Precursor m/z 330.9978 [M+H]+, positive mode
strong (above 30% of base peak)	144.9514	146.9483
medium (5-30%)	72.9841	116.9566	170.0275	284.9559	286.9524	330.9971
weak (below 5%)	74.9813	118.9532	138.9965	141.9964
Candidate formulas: C12H11ClN2O3S2 (+1.7 ppm), C12H5ClF6O2 (+7.0 ppm), C7H9ClF2N6OS2 (-9.3 ppm), C16H11O2PS2 (-10.0 ppm); 114 CHNOPSFCl formulas within 10 ppm. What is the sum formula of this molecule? C12H11ClN2O3S2. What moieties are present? ester; amide; thiophene; thiazole; aryl chloride. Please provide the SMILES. CCOC(=O)c1csc(CNC(=O)c2ccc(Cl)s2)n1. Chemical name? ethyl 2-{[(5-chlorothiophen-2-yl)formamido]methyl}-1,3-thiazole-4-carboxylate. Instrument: Bruker timsTOF Pro 2. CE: stepped 20/40/60 eV. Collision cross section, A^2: 173.2.
